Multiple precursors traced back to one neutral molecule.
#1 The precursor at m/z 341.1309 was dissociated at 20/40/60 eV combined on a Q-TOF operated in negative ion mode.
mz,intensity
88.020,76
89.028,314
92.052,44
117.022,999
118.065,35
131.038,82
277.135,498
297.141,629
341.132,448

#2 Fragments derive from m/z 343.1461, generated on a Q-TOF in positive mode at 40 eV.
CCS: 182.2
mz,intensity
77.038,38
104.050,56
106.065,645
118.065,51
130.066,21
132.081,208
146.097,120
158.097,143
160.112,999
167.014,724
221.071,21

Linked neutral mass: 342.1382 from 341.1309 as [M-H]-; 342.1388 from 343.1461 as [M+H]+
Deduce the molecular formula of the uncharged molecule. C19H19FN2O3
Annotated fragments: from the [M+H]+ precursor, 167.014 C8H4FO3+; 160.112 C11H14N+; 158.097 C11H12N+; 132.081 C9H10N+; 106.065 C7H8N+
Give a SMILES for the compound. O=C(O)c1ccc(C(=O)NCC2CCCN2c2ccccc2)c(F)c1
